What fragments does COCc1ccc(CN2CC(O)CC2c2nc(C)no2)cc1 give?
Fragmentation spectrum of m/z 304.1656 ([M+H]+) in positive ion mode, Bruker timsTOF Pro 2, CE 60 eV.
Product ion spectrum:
masses = [77.040,79.056,91.055,103.055,105.071,107.086,115.055,119.050,135.081]
heights = [23,19,100,45,61,3,3,79,35]
ann = ["C6H5+","C6H7+","C7H7+","C8H7+","C8H9+","C8H11+","C9H7+","C8H7O+","C9H11O+"]
